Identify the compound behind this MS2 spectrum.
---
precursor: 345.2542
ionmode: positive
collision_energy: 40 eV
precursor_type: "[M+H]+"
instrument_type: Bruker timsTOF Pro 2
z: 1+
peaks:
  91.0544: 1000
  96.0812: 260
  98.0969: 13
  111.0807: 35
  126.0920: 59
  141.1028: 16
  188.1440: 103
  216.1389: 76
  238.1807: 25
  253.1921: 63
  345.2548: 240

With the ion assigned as [M+H]+, the free molecule has mass 345.2542 - 1.0073 = 344.2469.
Exam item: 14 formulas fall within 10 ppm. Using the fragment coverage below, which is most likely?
C14H32N8S -0.4 ppm, 81%
C21H32N2O2 +1.6 ppm, 100%
C14H29FN8O +6.1 ppm, 84%
C19H31F3N2 +8.7 ppm, 77%
C17H28N8 +9.4 ppm, 83%
The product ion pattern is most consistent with C21H32N2O2 (mass error +1.6 ppm, RDBE 7).
Interpretation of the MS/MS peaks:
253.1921 C14H25N2O2+, loss of toluene (C7H8)
216.1389 C14H18NO+, loss of C7H15NO
188.1440 C13H18N+, loss of C8H15NO2
96.0812 C6H10N+, loss of C15H23NO2
91.0544 C7H7+, loss of C14H26N2O2; benzyl/tropylium
Assigned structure CC1CC(NC(=O)C2(C)CCN(Cc3ccccc3)CC2)CC(C)O1; molecular formula C21H32N2O2.
